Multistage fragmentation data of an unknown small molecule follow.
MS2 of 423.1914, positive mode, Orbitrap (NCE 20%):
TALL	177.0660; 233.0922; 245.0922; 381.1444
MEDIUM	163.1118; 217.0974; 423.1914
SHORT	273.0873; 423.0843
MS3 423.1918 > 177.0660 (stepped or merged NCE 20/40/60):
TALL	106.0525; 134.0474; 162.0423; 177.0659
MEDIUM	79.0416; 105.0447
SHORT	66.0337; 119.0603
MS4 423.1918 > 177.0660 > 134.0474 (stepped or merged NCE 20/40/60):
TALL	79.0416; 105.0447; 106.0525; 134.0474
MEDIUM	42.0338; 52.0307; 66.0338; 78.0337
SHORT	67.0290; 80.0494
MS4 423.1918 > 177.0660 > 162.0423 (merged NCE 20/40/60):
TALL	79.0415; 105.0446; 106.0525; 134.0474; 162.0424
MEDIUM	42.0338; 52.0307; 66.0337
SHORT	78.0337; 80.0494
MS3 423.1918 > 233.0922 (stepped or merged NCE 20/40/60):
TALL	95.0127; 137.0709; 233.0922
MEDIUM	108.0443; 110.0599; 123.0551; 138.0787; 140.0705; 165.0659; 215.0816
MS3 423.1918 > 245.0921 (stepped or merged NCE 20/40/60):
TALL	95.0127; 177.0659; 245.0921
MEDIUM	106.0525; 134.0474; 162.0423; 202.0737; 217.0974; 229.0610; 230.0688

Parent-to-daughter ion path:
C24H27N2O5+ -(C15H18O3)-> C9H9N2O2+ -(C2H3O)-> C7H6N2O+
C24H27N2O5+ -(C15H18O3)-> C9H9N2O2+ -(CH3)-> C8H6N2O2+
C24H27N2O5+ -(C12H14O2)-> C12H13N2O3+
C24H27N2O5+ -(C11H14O2)-> C13H13N2O3+
What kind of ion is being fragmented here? [M+H]+
Q: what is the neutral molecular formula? C24H26N2O5
2D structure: COc1ccc(NC(=O)c2ccco2)cc1NC(=O)COc1cc(C)ccc1C(C)C
